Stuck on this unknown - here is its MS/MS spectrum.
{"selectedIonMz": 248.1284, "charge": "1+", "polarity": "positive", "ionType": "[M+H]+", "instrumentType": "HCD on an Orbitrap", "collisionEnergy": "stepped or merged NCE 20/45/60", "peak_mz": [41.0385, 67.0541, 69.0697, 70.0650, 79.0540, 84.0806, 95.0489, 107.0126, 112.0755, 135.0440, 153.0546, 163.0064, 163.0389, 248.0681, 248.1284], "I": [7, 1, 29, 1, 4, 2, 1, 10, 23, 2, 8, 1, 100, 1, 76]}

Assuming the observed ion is [M+H]+, M is 248.1284 - 1.0073 = 247.1211 Da.
Formula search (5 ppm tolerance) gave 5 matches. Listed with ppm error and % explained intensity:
C14H17NO3 +1.1 ppm, 100%
C7H17N7OS -1.6 ppm, 93%
C12H19F2NS +2.0 ppm, 81%
m/z 107.0126 fits C6H3O2+ from C14H17NO3 but has no sub-formula in C7H17N7OS.
Going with C14H17NO3 here - most fragments fit it, +1.1 ppm off, RDBE 7.
So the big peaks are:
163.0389 C9H7O3+, loss of piperidine (C5H11N)
112.0755 C6H10NO+, loss of C8H8O2
107.0126 C6H3O2+, loss of C8H15NO
79.0540 C6H7+, loss of C8H11NO3
69.0697 C5H9+, loss of C9H9NO3
41.0385 C3H5+, loss of C11H13NO3
Matched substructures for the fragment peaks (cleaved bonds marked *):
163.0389 *C(=O)c1ccc2c(c1)OCCO2
112.0755 *C(=O)N1CCCCC1
69.0697 *CCCCC*
Result: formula C14H17NO3, SMILES O=C(c1ccc2c(c1)OCCO2)N1CCCCC1
Class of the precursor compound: Piperidines / N-acylpiperidines
